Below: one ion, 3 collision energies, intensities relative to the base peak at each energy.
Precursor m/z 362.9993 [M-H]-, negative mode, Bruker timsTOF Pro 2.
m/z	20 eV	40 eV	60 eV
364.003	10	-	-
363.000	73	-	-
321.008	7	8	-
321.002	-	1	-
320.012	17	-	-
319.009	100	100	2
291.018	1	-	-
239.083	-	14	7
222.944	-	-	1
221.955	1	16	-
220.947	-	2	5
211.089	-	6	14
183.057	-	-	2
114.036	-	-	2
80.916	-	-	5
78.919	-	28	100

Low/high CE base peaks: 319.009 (C14H12BrN2O2-) / 78.919 (Br-).
Which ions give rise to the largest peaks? 319.009 C14H12BrN2O2-, 239.083 C14H11N2O2-, 221.955 C9H5BrNO-, 211.089 C13H11N2O-, 78.919 Br-
So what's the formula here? C15H13BrN2O4
Name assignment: (2R)-1-(6-bromo-4-oxo-1,4-dihydroquinoline-2-carbonyl)pyrrolidine-2-carboxylic acid
Predicted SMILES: O=C(O)C1CCCN1C(=O)c1cc(=O)c2cc(Br)ccc2[nH]1
